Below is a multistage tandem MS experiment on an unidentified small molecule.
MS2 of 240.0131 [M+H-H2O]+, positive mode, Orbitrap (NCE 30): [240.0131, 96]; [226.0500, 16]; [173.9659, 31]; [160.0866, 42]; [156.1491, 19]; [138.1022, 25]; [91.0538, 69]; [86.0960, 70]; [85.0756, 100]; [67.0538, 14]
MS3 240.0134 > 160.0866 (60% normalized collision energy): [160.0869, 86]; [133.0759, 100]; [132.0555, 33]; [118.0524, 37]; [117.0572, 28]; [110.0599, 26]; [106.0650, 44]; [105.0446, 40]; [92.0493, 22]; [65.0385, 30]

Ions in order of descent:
C9H11BrN3+ -(BrH)-> C9H10N3+
Formula: C9H12BrN3O
Smiles: n1cncc(Br)c1NCC1(O)CCC1
